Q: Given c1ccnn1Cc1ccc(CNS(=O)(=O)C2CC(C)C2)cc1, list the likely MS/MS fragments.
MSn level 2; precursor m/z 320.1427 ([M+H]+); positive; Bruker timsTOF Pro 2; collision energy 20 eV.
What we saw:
M/Z:
91.0547 118.0657 134.0605 252.1059 320.1434
I(rel):
7 100 6 90 24
ion:
[C7H7+] [C8H8N+] - [C13H18NO2S+] [C16H22N3O2S+]
